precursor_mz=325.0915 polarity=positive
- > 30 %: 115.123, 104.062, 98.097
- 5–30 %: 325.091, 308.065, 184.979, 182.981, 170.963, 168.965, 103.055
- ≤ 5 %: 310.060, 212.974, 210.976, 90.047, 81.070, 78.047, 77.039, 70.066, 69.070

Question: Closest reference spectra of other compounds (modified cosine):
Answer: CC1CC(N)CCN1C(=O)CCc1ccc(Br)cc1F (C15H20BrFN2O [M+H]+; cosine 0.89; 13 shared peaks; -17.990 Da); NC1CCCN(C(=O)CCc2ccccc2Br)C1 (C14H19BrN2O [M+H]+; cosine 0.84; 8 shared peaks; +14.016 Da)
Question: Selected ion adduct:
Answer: [M+H]+
Question: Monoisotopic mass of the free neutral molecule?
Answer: 324.0837
Question: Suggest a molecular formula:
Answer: C15H21BrN2O
Question: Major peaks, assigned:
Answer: 182.981 C8H8Br+, 115.123 C6H15N2+, 104.062 C8H8+, 103.055 C8H7+, 98.097 C6H12N+
Question: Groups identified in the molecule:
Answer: amide, primary amine, benzene ring, piperidine, aryl bromide
Question: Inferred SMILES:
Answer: CC1CC(N)CCN1C(=O)CCc1ccccc1Br
Question: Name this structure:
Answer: 1-(4-amino-2-methylpiperidin-1-yl)-3-(2-bromophenyl)propan-1-one
Question: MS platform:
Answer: Bruker timsTOF Pro 2
Question: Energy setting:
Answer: 20/40/60 eV combined
Question: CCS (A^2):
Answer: 163.0
